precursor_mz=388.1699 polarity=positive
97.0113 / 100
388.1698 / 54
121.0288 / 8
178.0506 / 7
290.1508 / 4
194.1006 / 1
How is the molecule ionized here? [M+H]+
From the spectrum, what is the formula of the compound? C20H25N3O3S
Product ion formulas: 290.1508 C15H20N3O3+, 178.0506 C9H8NO3+, 121.0288 C7H5O2+, 97.0113 C5H5S+
Resolved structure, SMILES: NC(=O)COc1ccc(C(=O)NCC2CCN(Cc3cccs3)CC2)cc1
Instrument: Bruker timsTOF Pro 2
Collision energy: 20/40/60 eV combined
CCS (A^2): 199.9
